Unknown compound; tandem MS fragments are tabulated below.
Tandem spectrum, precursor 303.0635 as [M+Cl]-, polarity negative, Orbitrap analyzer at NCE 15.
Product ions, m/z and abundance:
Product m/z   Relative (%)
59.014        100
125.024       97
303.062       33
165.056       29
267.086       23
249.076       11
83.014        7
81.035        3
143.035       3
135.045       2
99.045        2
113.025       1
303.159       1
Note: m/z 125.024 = C6H5O3-
Name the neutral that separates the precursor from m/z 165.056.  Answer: C4H7ClO3
Assigned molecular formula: C13H16O6
Total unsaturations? 6
Identify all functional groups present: lactone, alcohol, benzene ring
Structure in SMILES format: c1ccccc1C(O)C(O)C(O)C1OC(=O)CC1O
Which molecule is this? (4R,5S)-4-hydroxy-5-[(1S,2R,3R)-1,2,3-trihydroxy-3-phenylpropyl]oxolan-2-one
Has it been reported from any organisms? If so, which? Goniothalamus cardiopetalus
